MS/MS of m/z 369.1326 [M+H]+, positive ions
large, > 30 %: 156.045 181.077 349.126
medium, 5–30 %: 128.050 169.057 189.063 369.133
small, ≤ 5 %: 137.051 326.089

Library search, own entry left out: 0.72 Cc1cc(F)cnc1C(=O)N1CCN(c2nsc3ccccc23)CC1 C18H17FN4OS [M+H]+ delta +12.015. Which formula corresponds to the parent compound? C17H16F4N4O. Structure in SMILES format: Cc1cnc(C(=O)N2CCN(c3ccc(C(F)(F)F)cn3)CC2)c(F)c1. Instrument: Orbitrap ID-X. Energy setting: NCE 30.
